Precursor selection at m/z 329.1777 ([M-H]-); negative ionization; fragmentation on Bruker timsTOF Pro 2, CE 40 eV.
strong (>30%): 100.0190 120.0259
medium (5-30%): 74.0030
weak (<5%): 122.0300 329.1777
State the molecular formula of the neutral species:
C18H23FN4O
Assigned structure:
CN1CCC(N2CCC(NC(=O)c3ccc(F)c(C#N)c3)C2)CC1
Exam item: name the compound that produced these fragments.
3-cyano-4-fluoro-N-[1-(1-methylpiperidin-4-yl)pyrrolidin-3-yl]benzamide
